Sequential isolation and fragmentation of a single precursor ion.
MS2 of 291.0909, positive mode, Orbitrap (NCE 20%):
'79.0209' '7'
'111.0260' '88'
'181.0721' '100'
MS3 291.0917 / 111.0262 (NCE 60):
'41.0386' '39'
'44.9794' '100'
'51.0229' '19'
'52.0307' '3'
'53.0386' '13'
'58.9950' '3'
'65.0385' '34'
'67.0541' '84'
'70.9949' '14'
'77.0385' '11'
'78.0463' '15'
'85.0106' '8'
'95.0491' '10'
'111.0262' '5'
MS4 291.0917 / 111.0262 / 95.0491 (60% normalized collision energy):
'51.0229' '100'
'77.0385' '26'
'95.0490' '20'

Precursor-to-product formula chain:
C13H15N4O2S+, minus C7H8N4O2 gives C6H7S+
adduct	[M+H]+
formula	C13H14N4O2S
smiles	CC(Nc1c(C#N)c(=O)n(C)c(=O)n1C)c1ccsc1
name	1,3-dimethyl-2,4-dioxo-6-{[1-(thiophen-3-yl)ethyl]amino}-1,2,3,4-tetrahydropyrimidine-5-carbonitrile
